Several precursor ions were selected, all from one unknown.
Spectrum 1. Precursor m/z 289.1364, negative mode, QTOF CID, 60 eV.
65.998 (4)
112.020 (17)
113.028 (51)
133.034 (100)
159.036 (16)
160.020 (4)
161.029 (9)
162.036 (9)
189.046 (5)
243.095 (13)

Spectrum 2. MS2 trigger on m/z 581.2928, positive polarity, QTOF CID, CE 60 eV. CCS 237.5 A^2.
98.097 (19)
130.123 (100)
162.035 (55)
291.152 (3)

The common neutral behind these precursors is 290.1437 from 289.1364 as [M-H]-, 290.1428 from 581.2928 as [2M+H]+.
Question: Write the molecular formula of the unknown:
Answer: C16H19FN2O2
Question: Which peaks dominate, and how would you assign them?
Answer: from the [2M+H]+ precursor, 162.035 C9H5FNO+, 130.123 C7H16NO+, 98.097 C6H12N+
Question: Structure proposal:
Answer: COCC1(C)CCN(C(=O)c2c[nH]c3cccc(F)c23)C1
